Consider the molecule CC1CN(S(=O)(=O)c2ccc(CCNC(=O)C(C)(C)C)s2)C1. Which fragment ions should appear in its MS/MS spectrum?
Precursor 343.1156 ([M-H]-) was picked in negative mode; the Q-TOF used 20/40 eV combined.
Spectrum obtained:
63.963 11 O2S-
64.970 11 HO2S-
134.030 31 C4H8NO2S-
230.031 100 C9H12NO2S2-
CCS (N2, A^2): 174.7
